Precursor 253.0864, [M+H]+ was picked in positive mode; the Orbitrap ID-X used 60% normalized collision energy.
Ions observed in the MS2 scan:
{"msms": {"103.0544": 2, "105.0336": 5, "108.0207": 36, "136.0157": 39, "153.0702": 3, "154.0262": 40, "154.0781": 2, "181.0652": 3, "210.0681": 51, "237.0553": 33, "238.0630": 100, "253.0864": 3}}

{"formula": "C16H12O3", "smiles": "COc1cccc2oc(-c3ccccc3)cc(=O)c12", "name": "5-Methoxyflavone"}
